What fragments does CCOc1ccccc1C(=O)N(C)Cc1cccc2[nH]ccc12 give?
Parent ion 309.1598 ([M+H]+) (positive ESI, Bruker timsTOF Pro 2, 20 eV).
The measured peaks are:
strong (>30%): 130.066 [C9H8N+]
medium (5-30%): 149.060 [C9H9O2+] 180.103 [C10H14NO2+]
weak (<5%): 309.160 [C19H21N2O2+]
CCS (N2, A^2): 172.3
